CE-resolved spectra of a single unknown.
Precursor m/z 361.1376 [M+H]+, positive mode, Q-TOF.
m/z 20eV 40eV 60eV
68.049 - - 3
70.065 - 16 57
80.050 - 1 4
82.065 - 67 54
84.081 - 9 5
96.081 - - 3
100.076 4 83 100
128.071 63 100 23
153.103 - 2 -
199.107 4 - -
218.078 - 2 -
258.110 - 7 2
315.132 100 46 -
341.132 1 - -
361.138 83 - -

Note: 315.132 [C15H18F3N2O2+] is the top peak at low CE, replaced by 100.076 [C5H10NO+] once the energy is high.
{"fragments": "315.132 C15H18F3N2O2+; 128.071 C6H10NO2+; 100.076 C5H10NO+; 82.065 C5H8N+; 70.065 C4H8N+", "formula": "C16H19F3N2O4", "smiles": "O=C(CN1CCCC1C(=O)O)NCCOc1ccc(C(F)(F)F)cc1"}
